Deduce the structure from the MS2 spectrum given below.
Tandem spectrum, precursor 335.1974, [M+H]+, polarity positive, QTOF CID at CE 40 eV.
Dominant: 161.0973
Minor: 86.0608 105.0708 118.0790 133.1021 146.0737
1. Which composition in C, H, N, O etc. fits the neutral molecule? C18H26N2O4
2. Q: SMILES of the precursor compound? COC1CN(C(=O)CNC(=O)c2ccc(C(C)(C)C)cc2)CCO1
